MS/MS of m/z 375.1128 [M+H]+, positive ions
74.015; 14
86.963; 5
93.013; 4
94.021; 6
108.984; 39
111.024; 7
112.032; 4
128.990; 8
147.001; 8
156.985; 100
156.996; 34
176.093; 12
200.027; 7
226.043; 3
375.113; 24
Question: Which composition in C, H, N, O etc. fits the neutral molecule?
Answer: C17H16ClFN6O
Question: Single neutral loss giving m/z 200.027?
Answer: C8H9N5
Question: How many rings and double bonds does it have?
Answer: 12
Question: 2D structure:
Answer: Cn1cnc2c(N3CCN(C(=O)c4ccc(Cl)cc4F)CC3)ncnc21
Question: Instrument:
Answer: Orbitrap ID-X, MSn scans merged into one pseudo-MS2
Question: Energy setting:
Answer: stepped or merged NCE 20/40/45/60
